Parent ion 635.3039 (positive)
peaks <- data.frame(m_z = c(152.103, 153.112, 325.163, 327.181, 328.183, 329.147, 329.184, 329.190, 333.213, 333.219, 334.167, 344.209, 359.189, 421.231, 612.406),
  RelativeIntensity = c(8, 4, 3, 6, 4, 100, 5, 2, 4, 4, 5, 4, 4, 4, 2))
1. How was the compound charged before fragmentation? [2M+Na]+
2. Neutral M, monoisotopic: 306.1580
3. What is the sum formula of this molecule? C16H22N2O4
4. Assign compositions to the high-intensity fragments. 329.147 C16H22N2NaO4+
5. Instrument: Bruker timsTOF Pro 2
6. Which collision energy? 40 eV
7. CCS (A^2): 243.6
